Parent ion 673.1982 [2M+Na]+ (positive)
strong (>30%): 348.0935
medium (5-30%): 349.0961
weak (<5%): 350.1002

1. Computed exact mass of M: 325.1038
2. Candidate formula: C15H14F3N3O2
3. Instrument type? Bruker timsTOF Pro 2
4. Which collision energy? 20/40/60 eV combined
5. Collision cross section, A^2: 240.3
